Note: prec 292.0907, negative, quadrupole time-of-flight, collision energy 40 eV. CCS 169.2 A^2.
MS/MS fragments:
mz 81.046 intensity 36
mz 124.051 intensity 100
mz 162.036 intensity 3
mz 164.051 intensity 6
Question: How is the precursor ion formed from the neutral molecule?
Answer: [M-H]-
Question: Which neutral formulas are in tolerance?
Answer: C14H13F2N3O2 (+1.3 ppm), C19H16ClN (+2.9 ppm), C14H16FN3OS (-6.3 ppm); 34 CHNOPSFCl formulas within 10 ppm
Question: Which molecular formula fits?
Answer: C14H13F2N3O2
Question: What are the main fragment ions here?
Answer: 162.036 C9H5FNO-, 124.051 C5H6N3O-, 81.046 C4H5N2-
Question: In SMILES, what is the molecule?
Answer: C(Cc1cc(F)ccc1F)C(=O)Nc1cc(C)[nH]c(=O)n1
